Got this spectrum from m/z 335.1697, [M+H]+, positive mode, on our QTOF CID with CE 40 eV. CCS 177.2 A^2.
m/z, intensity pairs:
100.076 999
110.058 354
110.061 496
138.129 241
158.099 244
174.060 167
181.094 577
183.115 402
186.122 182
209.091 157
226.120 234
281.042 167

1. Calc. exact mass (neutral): 334.1617
2. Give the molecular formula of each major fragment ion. 181.094 C7H12F3N2+; 110.058 C6H8NO+; 100.076 C5H10NO+
3. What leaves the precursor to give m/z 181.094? C7H10N2O2
4. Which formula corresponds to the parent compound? C14H21F3N4O2
5. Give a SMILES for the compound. Cc1nc(CNC(=O)N2CCN(CC(F)(F)F)C(C)C2)oc1C
